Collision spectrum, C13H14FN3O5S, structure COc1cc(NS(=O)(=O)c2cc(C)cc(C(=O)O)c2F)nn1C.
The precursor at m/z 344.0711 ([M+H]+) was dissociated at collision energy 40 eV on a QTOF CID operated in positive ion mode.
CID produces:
70.0297 148
84.0452 219
94.0405 23 C4H4N3+
112.0510 999 C4H6N3O+
126.0667 302 C5H8N3O+
127.0745 709
